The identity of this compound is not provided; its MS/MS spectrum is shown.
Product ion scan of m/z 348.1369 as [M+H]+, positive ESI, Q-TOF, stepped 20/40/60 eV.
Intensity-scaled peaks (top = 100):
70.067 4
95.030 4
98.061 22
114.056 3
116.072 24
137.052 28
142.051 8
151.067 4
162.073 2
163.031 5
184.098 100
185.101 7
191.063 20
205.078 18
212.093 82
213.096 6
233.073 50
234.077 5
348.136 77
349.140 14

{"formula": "C17H18FN3O4", "smiles": "O=C(O)C1CCN(C(=O)CCCc2nc(-c3ccc(F)cc3)no2)C1"}
